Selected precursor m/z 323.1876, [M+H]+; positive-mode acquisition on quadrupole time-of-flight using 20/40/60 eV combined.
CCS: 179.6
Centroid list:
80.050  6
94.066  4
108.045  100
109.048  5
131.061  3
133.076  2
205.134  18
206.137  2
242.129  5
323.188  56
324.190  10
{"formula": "C19H22N4O", "smiles": "c1(C(=O)N2CCCC(Cn3cnc4ccccc43)C2)cccn1C", "name": "1-{[1-(1-methyl-1H-pyrrole-2-carbonyl)piperidin-3-yl]methyl}-1H-1,3-benzodiazole"}
